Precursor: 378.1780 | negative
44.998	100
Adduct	[M+HCOO]-
Formula	C16H23N5O3
Rdbe	8
Smiles	Cc1cn2c3c(=O)n(CCC(C)C)c(=O)n(C)c3nc2n1CCO
Instrument	Orbitrap ID-X
Collision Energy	NCE 20%
